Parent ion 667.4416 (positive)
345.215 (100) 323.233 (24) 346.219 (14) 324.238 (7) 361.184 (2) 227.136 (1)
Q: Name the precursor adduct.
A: [2M+Na]+
Q: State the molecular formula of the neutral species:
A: C18H30N2O3
Q: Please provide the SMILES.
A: CC1CCCC(OCC(=O)N2CCN(C(=O)C3CC3C)CC2)C1
Q: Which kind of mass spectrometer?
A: Bruker timsTOF Pro 2
Q: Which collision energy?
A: 20 eV
Q: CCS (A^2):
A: 269.2
